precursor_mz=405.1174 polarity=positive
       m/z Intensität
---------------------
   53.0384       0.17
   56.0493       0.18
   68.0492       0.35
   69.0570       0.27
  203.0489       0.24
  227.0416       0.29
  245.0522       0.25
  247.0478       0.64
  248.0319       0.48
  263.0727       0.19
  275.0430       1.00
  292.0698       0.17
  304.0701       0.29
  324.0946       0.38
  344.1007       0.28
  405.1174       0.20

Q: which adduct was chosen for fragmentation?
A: [M+H]+
Q: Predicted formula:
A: C19H15F3N4O3
Q: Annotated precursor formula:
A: C19H16F3N4O3+
Q: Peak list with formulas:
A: 324.0946 C18H12F2N3O+, 275.0430 C14H6F3N2O+, 247.0478 C13H6F3N2+
Q: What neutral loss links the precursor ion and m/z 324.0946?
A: CH4FNO2
Q: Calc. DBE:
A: 13
Q: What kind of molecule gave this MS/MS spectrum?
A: Naphthyridines
Q: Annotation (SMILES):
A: NC1CCN(c2nc3c(cc2F)c(=O)c(C(=O)O)cn3-c2ccc(F)cc2F)C1
Q: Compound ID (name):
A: Tosufloxacin
Q: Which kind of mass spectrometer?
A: Orbitrap ID-X
Q: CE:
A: NCE 60
